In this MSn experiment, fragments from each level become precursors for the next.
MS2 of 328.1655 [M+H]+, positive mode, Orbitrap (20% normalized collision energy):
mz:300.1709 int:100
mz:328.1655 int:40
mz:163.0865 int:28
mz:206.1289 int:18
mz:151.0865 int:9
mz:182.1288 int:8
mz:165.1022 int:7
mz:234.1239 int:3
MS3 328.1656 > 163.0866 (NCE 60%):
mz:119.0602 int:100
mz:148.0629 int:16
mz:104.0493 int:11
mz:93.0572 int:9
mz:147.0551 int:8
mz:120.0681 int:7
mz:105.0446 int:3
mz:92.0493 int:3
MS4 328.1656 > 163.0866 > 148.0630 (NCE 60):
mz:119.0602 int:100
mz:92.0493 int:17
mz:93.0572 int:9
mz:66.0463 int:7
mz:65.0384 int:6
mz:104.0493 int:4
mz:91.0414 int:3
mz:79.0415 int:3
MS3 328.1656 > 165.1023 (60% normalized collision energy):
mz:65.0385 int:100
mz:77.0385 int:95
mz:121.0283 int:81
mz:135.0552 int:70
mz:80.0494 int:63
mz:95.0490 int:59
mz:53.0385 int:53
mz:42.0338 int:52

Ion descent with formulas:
C18H22N3O3+ -(C9H11NO2)-> C9H11N2O+ -(CH3)-> C8H8N2O+
C18H22N3O3+ -(C9H9NO2)-> C9H13N2O+
FORMULA: C18H21N3O3
SMILES: COc1cc(N2CCN(CCOc3ccccc3)CC2=O)ccn1
